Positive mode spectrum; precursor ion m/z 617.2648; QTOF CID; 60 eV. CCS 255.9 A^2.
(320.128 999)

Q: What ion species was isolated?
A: [2M+Na]+
Q: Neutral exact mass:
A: 297.1376
Q: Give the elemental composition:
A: C15H20FNO4
Q: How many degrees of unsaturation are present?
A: 6
